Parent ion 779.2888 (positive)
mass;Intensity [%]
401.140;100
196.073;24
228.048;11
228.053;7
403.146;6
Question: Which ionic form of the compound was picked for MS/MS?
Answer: [2M+Na]+
Question: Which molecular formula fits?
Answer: C21H19FN4O2
Question: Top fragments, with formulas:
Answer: 228.053 C13H7N3Na+, 196.073 C11H11NNaO+
Question: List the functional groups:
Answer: amide, lactam, benzene ring, pyrazole, aryl fluoride
Question: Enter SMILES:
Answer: CC(NC(=O)c1ccn(-c2ccc(F)cc2)n1)c1ccc2c(c1)CCC(=O)N2
Question: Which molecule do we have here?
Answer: 1-(4-fluorophenyl)-N-[1-(2-oxo-1,2,3,4-tetrahydroquinolin-6-yl)ethyl]-1H-pyrazole-3-carboxamide
Question: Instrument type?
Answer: Bruker timsTOF Pro 2
Question: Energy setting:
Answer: 60 eV
Question: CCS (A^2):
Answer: 277.8
